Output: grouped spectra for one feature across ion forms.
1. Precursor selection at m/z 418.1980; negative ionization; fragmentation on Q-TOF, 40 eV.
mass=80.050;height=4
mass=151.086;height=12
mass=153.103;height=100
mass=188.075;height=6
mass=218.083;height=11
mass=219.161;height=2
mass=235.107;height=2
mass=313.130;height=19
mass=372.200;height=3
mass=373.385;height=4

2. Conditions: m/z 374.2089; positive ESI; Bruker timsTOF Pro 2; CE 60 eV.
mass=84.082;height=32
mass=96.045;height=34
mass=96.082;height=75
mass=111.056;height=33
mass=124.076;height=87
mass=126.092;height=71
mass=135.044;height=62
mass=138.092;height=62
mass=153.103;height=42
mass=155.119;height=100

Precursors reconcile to 373.1998 from 418.1980 as [M+HCOO]-, 373.2016 from 374.2089 as [M+H]+.
Chemical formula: C20H27N3O4. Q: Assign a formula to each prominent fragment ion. from the [M+HCOO]- precursor, 218.083 C12H12NO3-, 153.103 C8H13N2O-, 151.086 C8H11N2O-, 80.050 C5H6N-. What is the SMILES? CN1CC2C(CCCN2C(=O)NCC(C)(C)c2ccc3c(c2)OCO3)C1=O.
